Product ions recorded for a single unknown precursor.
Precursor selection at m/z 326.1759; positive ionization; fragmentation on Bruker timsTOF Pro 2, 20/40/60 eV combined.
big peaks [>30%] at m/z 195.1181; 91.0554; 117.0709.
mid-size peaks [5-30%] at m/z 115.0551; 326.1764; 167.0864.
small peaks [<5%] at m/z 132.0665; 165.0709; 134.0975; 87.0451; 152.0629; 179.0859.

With [M+H]+ as the ion type, we get M = 326.1759 - 1.0073 = 325.1686.
How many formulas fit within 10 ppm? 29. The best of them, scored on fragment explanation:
C20H23NO3 +2.6 ppm, 99%
C18H20FN5 -5.1 ppm, 98%
C14H24N5O2P +5.7 ppm, 94%
C13H20FN7O2 +7.3 ppm, 94%
Coverage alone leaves C20H23NO3 and C18H20FN5 tied. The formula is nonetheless C20H23NO3 (+2.6 ppm, RDBE 10).
Fragment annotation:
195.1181 C15H15+, loss of C5H9NO3
167.0864 C13H11+, loss of C7H13NO3
165.0709 C13H9+, loss of C7H15NO3
132.0665 C5H10NO3+, loss of C15H14
117.0709 C9H9+, loss of C11H15NO3
115.0551 C9H7+, loss of C11H17NO3
91.0554 C7H7+, loss of C13H17NO3; benzyl/tropylium
Parts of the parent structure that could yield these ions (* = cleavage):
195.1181 *C(C)C(c1ccccc1)c1ccccc1
167.0864 *C(c1ccccc1)c1ccccc1
165.0709 *C(c1ccccc1)c1ccccc1
132.0665 *NC(=O)C1COCCO1
Taken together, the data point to c1ccccc1C(c1ccccc1)C(C)NC(=O)C1COCCO1 (C20H23NO3).
